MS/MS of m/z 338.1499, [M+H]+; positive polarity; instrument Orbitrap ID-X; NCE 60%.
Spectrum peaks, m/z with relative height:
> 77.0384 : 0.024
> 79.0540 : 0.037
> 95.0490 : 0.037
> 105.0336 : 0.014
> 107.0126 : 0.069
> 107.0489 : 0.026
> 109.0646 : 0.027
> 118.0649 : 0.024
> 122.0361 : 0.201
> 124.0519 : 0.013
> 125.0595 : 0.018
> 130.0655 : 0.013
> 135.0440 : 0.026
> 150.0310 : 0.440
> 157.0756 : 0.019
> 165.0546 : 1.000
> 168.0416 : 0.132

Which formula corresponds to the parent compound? C19H19N3O3. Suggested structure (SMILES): COc1cccc(OC)c1C(=O)Nc1cnn(-c2ccccc2)c1C.
